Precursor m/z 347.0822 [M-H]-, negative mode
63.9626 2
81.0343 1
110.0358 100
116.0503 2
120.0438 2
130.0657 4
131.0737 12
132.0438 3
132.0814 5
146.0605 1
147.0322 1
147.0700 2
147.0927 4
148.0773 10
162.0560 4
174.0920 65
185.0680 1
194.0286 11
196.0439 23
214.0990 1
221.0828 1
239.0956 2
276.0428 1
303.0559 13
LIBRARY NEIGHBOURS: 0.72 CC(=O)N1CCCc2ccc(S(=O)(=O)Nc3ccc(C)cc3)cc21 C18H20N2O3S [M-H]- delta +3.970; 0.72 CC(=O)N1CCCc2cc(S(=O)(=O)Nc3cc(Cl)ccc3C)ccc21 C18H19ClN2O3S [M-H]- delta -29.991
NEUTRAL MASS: 348.0892
FORMULA: C15H16N4O4S
FRAGMENTS: 303.0559 C13H11N4O3S-; 196.0439 C9H10NO2S-; 194.0286 C9H8NO2S-; 174.0920 C11H12NO-; 148.0773 C9H10NO-; 132.0814 C9H10N-; 131.0737 C9H9N-; 110.0358 C4H4N3O-
RDBE: 10
SMILES: CC(=O)N1CCCc2ccc(S(=O)(=O)Nc3ccc(O)nn3)cc21
NAME: 1-acetyl-N-(6-hydroxypyridazin-3-yl)-1,2,3,4-tetrahydroquinoline-7-sulfonamide
INSTRUMENT: Bruker timsTOF Pro 2
COLLISION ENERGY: 60 eV
CCS: 180.3
